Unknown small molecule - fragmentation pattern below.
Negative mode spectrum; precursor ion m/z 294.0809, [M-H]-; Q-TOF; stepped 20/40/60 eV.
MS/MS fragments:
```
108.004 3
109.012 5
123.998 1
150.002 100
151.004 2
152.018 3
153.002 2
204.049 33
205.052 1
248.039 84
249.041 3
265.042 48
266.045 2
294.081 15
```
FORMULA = C14H17NO4S
SMILES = CCS(=O)c1ccccc1C(=O)NC1CC(C(=O)O)C1
